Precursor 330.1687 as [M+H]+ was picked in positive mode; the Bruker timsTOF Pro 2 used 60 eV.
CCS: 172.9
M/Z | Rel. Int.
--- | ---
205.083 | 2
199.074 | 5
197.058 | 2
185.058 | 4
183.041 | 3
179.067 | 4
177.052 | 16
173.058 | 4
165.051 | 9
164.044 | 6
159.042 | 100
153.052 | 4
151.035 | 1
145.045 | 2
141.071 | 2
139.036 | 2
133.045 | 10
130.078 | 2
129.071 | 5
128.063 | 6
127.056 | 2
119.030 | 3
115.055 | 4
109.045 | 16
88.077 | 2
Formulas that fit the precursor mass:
C14H23F4NO3 (+0.1 ppm), C12H20FN7O3 (+0.8 ppm), C17H22F3NO2 (+3.5 ppm), C12H23N7O2S (-6.0 ppm), C20H19N5 (-8.0 ppm); 35 CHNOPSFCl formulas within 10 ppm
Candidate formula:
C17H22F3NO2
What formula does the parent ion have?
C17H23F3NO2+
Structure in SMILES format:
CC(C)C(=O)NCC1(c2cccc(C(F)(F)F)c2)CCOCC1
